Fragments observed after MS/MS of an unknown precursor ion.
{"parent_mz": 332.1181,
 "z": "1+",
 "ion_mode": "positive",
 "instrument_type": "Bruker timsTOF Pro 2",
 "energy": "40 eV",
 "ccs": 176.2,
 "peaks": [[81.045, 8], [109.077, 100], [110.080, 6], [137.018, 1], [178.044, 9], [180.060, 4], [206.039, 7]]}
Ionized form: [M+H]+. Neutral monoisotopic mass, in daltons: 331.1103. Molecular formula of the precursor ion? C15H18N5O2S+. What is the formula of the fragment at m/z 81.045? C4H5N2+. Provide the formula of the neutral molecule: C15H17N5O2S. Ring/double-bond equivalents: 10. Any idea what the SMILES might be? n1cccn1CCCOC(=O)c1sc(-c2cnn(C)c2)nc1C.
